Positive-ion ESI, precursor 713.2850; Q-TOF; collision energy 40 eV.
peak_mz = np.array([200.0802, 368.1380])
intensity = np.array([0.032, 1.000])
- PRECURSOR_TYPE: [2M+Na]+
- Provide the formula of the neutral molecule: C21H19N3O2
- double_bond_equivalents: 14
- Predicted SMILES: N#CCCCOc1cccnc1NC(=O)Cc1cccc2ccccc12
